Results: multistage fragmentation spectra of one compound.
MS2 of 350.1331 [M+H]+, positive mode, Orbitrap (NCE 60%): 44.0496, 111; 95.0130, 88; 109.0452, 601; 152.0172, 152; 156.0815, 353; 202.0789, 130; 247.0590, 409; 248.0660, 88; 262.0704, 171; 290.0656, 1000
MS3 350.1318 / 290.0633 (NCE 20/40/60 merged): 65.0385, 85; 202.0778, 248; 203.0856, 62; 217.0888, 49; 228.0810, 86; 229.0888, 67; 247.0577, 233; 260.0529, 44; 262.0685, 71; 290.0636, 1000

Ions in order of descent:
C20H20N3OS+, minus C2H8N2 gives C18H12NOS+
Q: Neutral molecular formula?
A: C20H19N3OS
Q: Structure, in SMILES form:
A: CN1CCc2c(sc3c2C(=O)NC(c2ccc4ccccc4c2)N3)C1
